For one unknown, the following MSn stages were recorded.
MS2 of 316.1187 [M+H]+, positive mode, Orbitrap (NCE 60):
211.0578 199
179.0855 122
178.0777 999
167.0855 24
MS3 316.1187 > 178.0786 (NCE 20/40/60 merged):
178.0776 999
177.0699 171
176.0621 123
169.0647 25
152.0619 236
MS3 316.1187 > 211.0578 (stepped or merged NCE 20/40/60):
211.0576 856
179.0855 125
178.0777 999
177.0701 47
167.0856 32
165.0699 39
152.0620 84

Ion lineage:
C18H22NS2+ -(C4H12NS2)-> C14H10+
C18H22NS2+ -(C4H11NS)-> C14H11S+
Formula: C18H21NS2
Smiles: CN(C)CCSC1c2ccccc2CSc2ccccc21
